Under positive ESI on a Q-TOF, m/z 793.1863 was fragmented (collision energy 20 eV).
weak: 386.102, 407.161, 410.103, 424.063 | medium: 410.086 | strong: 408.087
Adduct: [2M+Na]+. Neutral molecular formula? C20H19NO5S.
